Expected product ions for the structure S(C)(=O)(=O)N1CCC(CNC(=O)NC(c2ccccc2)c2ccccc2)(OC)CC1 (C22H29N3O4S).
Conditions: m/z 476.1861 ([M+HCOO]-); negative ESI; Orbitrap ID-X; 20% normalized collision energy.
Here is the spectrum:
peak_mz = { 44.998, 189.069, 208.075, 398.154, 430.180 };
rel = { 1000, 199, 156, 206, 700 };
